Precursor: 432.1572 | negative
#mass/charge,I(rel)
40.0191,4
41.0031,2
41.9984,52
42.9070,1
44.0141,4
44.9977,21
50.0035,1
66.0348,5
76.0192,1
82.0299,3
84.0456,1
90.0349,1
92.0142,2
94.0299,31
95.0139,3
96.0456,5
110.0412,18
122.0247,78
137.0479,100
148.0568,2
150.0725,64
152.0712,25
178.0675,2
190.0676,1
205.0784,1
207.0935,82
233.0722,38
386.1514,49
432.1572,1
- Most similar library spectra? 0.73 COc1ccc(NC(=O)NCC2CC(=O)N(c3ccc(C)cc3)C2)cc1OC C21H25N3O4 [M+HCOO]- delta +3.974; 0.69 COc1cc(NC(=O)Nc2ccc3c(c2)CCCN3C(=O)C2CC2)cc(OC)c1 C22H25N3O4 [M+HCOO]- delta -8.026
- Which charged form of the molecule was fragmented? [M+HCOO]-
- Uncharged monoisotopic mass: 387.1594
- Possible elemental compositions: C20H22FN3O4 (-1.1 ppm), C14H23FN7O3P (+1.5 ppm), C15H31ClFN3OS2 (+2.3 ppm); 52 CHNOPSFCl formulas within 5 ppm
- What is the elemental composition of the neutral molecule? C20H22FN3O4
- Please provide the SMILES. COc1cccc(NC(=O)NCC2CC(=O)N(c3ccc(F)cc3)C2)c1OC
- Which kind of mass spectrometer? Orbitrap ID-X, MSn scans merged into one pseudo-MS2
- Collision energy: merged NCE 15/20/40/60
